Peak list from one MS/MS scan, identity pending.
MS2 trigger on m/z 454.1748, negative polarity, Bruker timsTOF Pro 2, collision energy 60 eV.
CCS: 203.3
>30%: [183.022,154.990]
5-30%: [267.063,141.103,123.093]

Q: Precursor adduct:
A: [M+HCOO]-
Q: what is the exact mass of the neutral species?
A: 409.1768
Q: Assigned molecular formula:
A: C20H28ClN3O4
Q: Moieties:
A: amide; urea; benzene ring; aryl chloride
Q: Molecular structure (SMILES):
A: O=C(CCNC(=O)NC1CCCCC1)NCCc1cc(Cl)c2c(c1)OCCO2
